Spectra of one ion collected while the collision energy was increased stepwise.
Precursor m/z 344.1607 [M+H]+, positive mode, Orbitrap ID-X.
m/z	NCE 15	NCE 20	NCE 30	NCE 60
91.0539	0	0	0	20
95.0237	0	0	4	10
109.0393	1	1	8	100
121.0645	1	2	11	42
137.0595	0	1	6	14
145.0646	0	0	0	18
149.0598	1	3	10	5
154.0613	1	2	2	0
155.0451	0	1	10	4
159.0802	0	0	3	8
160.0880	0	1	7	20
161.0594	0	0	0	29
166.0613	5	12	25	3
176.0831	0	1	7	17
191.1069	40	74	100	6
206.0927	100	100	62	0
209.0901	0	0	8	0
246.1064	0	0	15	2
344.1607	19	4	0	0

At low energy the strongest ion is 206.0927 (C10H12N3O2+), but at high energy 109.0393 (C5H5N2O+) outgrows it.
Question: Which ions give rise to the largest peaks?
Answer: 206.0927 C10H12N3O2+; 191.1069 C12H15O2+; 176.0831 C11H12O2+; 166.0613 C7H8N3O2+; 161.0594 C10H9O2+; 145.0646 C10H9O+; 137.0595 C8H9O2+; 121.0645 C8H9O+
Question: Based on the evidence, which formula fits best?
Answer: C18H21N3O4
Question: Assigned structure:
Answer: COc1ccc(OC)c(C2CCCN2C(=O)c2ccnc(OC)n2)c1
